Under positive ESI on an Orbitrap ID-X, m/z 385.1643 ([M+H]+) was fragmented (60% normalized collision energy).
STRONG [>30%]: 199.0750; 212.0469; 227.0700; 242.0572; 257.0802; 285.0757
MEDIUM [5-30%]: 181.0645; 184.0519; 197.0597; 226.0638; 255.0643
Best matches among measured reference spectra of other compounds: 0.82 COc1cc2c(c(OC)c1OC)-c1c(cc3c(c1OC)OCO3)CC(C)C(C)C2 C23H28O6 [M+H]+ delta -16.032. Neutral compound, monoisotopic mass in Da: 384.1573. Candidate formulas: C12H22F2N6O6 (+0.4 ppm), C22H24O6 (-0.7 ppm), C15H21FN6O5 (+3.3 ppm), C23H20N4O2 (-4.2 ppm); 48 CHNOPSFCl formulas within 5 ppm. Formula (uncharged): C22H24O6. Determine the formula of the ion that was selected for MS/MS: C22H25O6+. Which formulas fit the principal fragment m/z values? 257.0802 C15H13O4+; 242.0572 C14H10O4+; 227.0700 C14H11O3+. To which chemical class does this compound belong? Phenylpropanoids and polyketides > Tannins > Hydrolyzable tannins. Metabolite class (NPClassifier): Shikimates and Phenylpropanoids; Lignans. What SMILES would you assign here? COc1c2c(cc3c1-c1c(cc4c(c1OC)OCO4)CC(C)C(C)C3)OCO2. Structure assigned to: Schizandrin C.
